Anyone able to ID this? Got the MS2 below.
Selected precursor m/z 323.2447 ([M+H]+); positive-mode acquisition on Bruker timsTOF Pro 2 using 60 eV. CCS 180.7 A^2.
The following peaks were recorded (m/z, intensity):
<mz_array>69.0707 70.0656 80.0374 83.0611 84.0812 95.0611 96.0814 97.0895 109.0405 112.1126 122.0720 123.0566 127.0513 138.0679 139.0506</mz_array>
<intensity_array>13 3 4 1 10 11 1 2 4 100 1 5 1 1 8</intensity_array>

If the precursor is [M+H]+, then M = 323.2447 - 1.0073 = 322.2374 Da.
Note: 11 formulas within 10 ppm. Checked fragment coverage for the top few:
C10H30N10S -0.4 ppm, 79%
C17H30N4O2 +1.7 ppm, 100%
C12H31ClN8 +4.4 ppm, 89%
Going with C17H30N4O2 here - most fragments fit it, +1.7 ppm off, RDBE 5.
So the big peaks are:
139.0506 C6H7N2O2+, loss of C11H24N2
112.1126 C7H14N+, loss of C10H17N3O2
95.0611 C5H7N2+, loss of C12H24N2O2
84.0812 C5H10N+, loss of C12H21N3O2; tetrahydropyridinium (piperidine type)
69.0707 C5H9+, loss of C12H22N4O2
Match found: C17H30N4O2 / CC1CC(NCc2c(C(=O)OC(C)(C)C)cnn2C)CCN1C
